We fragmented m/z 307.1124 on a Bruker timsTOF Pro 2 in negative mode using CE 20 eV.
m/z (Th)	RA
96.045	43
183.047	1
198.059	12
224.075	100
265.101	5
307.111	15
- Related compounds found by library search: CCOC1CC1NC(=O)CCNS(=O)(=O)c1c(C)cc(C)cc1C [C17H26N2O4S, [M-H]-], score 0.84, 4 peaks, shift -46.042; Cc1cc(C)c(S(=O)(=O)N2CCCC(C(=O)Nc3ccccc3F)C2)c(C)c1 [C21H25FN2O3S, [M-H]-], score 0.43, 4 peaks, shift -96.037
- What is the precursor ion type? [M-H]-
- Monoisotopic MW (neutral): 308.1195
- What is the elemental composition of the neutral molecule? C15H20N2O3S
- Identify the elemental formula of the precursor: C15H19N2O3S-
- What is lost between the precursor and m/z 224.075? C4H5NO
- Anyone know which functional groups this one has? amide; sulfonamide; benzene ring; alkyne
- SMILES: C#CCNC(=O)CCNS(=O)(=O)c1ccc(C(C)C)cc1
- Identity: N-(prop-2-yn-1-yl)-3-[4-(propan-2-yl)benzenesulfonamido]propanamide
